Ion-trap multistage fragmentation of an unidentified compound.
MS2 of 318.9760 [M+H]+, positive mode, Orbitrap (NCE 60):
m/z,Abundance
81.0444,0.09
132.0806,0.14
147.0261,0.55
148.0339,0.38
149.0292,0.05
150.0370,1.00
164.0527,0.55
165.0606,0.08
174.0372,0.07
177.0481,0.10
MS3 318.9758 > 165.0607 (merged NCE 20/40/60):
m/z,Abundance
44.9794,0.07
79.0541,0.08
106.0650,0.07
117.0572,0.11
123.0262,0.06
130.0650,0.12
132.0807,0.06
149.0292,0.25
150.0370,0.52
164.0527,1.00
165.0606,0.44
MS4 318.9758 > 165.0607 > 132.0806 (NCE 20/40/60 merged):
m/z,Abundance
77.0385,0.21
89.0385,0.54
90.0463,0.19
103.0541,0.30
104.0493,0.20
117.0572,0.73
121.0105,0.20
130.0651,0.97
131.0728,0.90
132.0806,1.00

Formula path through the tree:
C10H12IN2S+ -(CHIN)-> C9H11NS+ -(HS)-> C9H10N+
FORMULA: C10H11IN2S
SMILES: Cc1sc(C)c(C2C=CNC=N2)c1I
